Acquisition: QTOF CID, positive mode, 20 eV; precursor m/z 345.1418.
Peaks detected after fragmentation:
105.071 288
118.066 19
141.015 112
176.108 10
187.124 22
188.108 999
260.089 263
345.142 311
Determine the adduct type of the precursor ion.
[M+H]+
What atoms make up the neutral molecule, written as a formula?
C19H18F2N2O2
Formula, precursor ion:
C19H19F2N2O2+
What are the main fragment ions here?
260.089 C15H12F2NO+, 141.015 C7H3F2O+
Functional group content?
amide, lactam, benzene ring, aryl fluoride
SMILES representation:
O=C(NCc1ccccc1CN1CCCC1=O)c1cccc(F)c1F
